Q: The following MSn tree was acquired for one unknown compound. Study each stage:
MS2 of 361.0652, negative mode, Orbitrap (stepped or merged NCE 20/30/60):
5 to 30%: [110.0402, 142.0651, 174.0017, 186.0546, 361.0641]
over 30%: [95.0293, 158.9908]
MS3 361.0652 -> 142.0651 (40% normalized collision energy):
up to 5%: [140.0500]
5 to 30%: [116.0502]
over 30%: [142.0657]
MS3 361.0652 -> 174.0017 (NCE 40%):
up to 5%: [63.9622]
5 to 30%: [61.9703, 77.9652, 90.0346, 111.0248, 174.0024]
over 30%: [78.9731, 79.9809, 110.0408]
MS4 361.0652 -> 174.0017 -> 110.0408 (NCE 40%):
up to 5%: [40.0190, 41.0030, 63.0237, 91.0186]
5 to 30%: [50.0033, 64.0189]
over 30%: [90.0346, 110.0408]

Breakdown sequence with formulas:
C17H14FN2O4S- -(C7H6FNO4S)-> C10H8N-
Ionized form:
[M-H]-
Which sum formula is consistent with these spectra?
C17H15FN2O4S
Please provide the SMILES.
O=C(O)C(Cc1c[nH]c2ccccc12)NS(=O)(=O)c1ccc(F)cc1
